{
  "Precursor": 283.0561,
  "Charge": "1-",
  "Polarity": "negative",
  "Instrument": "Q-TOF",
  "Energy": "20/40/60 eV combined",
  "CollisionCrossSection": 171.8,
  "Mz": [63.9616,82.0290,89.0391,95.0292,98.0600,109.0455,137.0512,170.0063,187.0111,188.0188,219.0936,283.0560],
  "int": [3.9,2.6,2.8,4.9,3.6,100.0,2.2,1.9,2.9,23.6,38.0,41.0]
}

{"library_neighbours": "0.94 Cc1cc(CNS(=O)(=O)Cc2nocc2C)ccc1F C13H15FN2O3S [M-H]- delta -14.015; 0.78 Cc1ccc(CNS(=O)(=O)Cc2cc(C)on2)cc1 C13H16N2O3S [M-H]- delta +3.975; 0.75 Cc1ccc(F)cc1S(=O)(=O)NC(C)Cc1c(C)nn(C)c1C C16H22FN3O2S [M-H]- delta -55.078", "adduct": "[M-H]-", "neutral_mass": "284.0631", "formula": "C12H13FN2O3S", "smiles": "Cc1conc1CS(=O)(=O)NCc1cccc(F)c1"}
